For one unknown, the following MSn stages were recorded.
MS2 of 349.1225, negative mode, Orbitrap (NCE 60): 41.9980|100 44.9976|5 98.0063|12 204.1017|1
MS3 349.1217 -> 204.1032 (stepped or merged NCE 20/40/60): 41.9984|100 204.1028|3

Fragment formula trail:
C17H21N2O4S- -(C5H7NO2S)-> C12H14NO2-
Precursor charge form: [M+HCOO]-
What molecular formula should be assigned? C16H20N2O2S
Propose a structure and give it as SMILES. CC(O)(CCc1ccccc1)CNC(=O)Nc1cccs1
